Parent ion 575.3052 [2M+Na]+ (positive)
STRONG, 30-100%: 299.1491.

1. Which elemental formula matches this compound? C14H20N4O2
2. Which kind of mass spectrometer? Bruker timsTOF Pro 2
3. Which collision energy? 40 eV
4. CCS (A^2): 236.4
